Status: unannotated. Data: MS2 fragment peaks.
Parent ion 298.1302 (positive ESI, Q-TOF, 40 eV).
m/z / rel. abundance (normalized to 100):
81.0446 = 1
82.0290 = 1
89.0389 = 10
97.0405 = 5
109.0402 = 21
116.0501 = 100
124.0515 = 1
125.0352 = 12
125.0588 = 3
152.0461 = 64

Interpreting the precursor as [M+H]+ gives M = 298.1302 - 1.0073, i.e. 297.1229 Da.
25 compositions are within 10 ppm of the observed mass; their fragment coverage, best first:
C15H15N5O2 +1.2 ppm, 100%
C12H16FN5O3 -2.7 ppm, 100%
C13H20N3O3P -4.4 ppm, 100%
C14H20ClN3O2 -5.0 ppm, 100%
Coverage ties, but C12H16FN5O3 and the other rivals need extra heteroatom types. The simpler C15H15N5O2 is right (+1.2 ppm; RDBE 11).
Sub-formulas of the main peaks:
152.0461 C6H6N3O2+, loss of C9H10N2
116.0501 C8H6N+, loss of C7H10N4O2
109.0402 C5H5N2O+, loss of C10H11N3O
97.0405 C4H5N2O+, loss of C11H11N3O
89.0389 C7H5+, loss of C8H11N5O2
Explained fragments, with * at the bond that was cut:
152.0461 *C(=O)Nc1nccn(C)c1=O
116.0501 *Cc1ccc(C#N)cc1
109.0402 *c1nccn(C)c1=O
97.0405 *c1nccn(*)c1=O
Note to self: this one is CN(Cc1ccc(C#N)cc1)C(=O)Nc1nccn(C)c1=O, C15H15N5O2.
